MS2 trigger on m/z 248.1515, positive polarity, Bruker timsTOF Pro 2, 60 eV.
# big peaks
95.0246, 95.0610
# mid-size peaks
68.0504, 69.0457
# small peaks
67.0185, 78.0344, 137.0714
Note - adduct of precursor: [M+H]+
What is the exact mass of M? 247.1433
Precursor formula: C12H18N5O+
Name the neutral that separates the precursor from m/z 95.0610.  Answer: C7H11N3O
Top-ranked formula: C12H17N5O
Rings/DBs: 7
Annotated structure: CC(NC(=O)c1ccn(C(C)C)n1)c1cc[nH]n1
